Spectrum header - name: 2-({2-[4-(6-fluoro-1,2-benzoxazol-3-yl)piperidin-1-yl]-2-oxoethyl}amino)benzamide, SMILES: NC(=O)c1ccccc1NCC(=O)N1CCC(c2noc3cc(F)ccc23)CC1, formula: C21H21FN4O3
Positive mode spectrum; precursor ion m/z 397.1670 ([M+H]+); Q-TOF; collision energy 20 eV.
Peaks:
397.1678 16
380.1412 100
352.1463 80
233.1090 5
221.1088 2
219.0933 5
134.0605 24
132.0448 7
Collision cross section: 195.6
